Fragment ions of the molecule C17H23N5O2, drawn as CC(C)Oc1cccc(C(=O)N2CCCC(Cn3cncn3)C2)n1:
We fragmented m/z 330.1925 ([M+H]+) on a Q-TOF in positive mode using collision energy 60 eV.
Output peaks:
66.0342 [118] 94.0293 [1000] 98.0970 [37] 122.0240 [129]
